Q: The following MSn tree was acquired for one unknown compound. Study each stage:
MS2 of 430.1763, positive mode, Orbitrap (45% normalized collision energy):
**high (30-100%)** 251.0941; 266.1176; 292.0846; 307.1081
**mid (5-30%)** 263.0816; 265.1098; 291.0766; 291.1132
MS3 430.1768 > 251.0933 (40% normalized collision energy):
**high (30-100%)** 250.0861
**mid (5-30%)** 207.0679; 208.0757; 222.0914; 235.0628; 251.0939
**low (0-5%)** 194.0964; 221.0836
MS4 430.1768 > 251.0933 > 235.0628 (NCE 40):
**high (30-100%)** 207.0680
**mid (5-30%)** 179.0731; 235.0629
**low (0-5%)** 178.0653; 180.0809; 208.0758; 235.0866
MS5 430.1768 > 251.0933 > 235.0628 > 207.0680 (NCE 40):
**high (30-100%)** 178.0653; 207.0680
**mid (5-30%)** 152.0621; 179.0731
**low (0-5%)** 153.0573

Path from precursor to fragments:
C25H24N3O4+ -(C9H11N2O2)-> C16H13NO2+ -(CH4)-> C15H9NO2+ -(CO)-> C14H9NO+
1. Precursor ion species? [M+H]+
2. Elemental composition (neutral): C25H23N3O4
3. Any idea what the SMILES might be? c1cc(OC)cc(OC)c1-c1cc(C(=O)NN=C(C)c2ccc(C)o2)c2ccccc2n1
